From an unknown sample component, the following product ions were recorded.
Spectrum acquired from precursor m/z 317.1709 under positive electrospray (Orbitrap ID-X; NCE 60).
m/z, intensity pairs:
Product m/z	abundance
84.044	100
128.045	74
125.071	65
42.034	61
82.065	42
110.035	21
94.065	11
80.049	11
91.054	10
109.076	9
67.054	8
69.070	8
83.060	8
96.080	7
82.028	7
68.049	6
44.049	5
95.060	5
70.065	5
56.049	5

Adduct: [M+H]+
Neutral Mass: 316.1648
Formula: C15H20N6O2
Smiles: CCc1cnc(OC2CCN(C(=O)c3cn(C)nn3)CC2)nc1
